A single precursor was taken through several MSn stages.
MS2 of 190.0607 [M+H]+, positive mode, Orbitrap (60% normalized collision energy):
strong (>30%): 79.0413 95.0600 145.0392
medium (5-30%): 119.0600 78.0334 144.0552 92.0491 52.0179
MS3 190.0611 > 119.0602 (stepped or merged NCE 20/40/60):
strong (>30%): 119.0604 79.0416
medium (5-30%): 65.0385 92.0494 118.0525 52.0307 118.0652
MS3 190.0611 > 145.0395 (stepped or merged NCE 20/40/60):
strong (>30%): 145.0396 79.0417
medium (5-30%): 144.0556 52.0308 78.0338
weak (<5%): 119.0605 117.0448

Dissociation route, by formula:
C9H8N3O2+ -(CH3NO)-> C8H5N2O+
Question: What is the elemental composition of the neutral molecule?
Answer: C9H7N3O2
Question: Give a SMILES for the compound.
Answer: O=C(O)c1cnn(-c2ccncc2)c1
